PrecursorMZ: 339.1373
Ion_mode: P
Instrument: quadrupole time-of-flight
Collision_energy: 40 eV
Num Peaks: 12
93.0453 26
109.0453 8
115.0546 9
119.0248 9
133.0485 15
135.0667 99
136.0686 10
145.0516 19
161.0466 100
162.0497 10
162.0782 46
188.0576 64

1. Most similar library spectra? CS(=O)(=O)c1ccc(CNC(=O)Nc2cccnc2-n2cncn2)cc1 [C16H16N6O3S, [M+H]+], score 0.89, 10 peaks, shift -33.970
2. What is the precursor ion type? [M+H]+
3. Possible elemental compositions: C17H15FN6O (+2.6 ppm), C18H23ClO4 (+4.5 ppm), C14H21F3N2O2S (+7.2 ppm), C12H22N2O9 (-7.4 ppm); 69 CHNOPSFCl formulas within 10 ppm
4. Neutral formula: C17H15FN6O
5. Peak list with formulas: 188.0576 C8H6N5O+, 119.0248 C6H3N2O+, 115.0546 C9H7+, 109.0453 C7H6F+
6. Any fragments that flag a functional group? 109.0453 = fluorobenzyl
7. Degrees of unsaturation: 13
8. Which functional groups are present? urea, benzene ring, pyridine, aryl fluoride
9. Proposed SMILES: O=C(Nc1cccnc1-n1cncn1)NC1CC1c1ccc(F)cc1
